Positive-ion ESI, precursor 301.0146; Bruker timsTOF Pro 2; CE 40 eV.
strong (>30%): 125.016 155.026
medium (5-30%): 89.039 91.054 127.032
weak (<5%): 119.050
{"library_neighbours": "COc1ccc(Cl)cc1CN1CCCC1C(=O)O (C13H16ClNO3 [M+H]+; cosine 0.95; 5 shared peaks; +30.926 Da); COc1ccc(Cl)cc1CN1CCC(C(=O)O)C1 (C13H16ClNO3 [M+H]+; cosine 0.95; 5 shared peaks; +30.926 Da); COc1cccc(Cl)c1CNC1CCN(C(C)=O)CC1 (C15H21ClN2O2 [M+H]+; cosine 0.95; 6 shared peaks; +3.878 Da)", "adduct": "[M+H]+", "formula": "C12H10Cl2N2O3", "fragments": "155.026 C8H8ClO+, 127.032 C7H8Cl+, 125.016 C7H6Cl+, 91.054 C7H7+, 89.039 C7H5+", "diagnostic_ions": "125.016 = chlorobenzyl, 91.054 = benzyl/tropylium", "smiles": "COc1cccc(Cl)c1Cn1cc(Cl)c(=O)[nH]c1=O"}
